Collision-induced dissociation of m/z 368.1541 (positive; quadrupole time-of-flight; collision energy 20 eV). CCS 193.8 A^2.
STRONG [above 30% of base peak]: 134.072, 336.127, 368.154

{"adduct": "[M+H]+", "formula": "C16H19F2N5O3", "precursor_ion": "C16H20F2N5O3+", "fragments": "336.127 C15H16F2N5O2+, 134.072 C7H8N3+", "smiles": "COCc1nc2n(n1)CC(NC(=O)c1ccnc(OCC(F)F)c1)CC2"}
